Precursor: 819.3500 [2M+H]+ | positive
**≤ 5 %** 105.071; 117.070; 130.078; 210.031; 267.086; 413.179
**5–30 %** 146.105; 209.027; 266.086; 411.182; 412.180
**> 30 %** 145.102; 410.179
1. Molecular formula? C24H27NO3S
2. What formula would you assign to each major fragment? 410.179 C24H28NO3S+; 266.086 C13H16NO3S+; 209.027 C10H9O3S+; 145.102 C11H13+
3. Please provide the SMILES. C1(N(C(=O)c2ccc(S(=O)(=O)C3CC3)cc2)C2CC(c3ccccc3C)C2)CC1
4. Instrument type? Bruker timsTOF Pro 2
5. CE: stepped 20/40/60 eV
6. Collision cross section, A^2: 287.1
